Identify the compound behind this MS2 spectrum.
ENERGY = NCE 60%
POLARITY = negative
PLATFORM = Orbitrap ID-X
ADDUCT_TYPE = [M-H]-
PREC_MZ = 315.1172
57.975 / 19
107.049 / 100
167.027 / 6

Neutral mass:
316.1245
Which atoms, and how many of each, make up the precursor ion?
C17H19N2O2S-
Neutral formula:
C17H20N2O2S
Anyone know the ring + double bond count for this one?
9
Structure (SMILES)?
Cc1ccc(OCCCSc2nc(=O)c3c([nH]2)CCC3)cc1
